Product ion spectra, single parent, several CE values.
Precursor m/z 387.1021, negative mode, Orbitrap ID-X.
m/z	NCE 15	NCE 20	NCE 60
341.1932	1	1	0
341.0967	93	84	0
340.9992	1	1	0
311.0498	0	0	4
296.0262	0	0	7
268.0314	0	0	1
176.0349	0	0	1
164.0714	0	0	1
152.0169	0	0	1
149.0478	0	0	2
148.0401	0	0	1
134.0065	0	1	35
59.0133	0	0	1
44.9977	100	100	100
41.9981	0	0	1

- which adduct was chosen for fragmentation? [M+HCOO]-
- What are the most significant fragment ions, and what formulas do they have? 341.0967 C18H17N2O3S-, 134.0065 C7H4NS-
- Assigned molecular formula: C18H18N2O3S
- Which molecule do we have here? N-[1-(3,4-dimethoxyphenyl)ethyl]-1,3-benzothiazole-6-carboxamide
- Structure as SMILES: COc1ccc(C(C)NC(=O)c2ccc3ncsc3c2)cc1OC
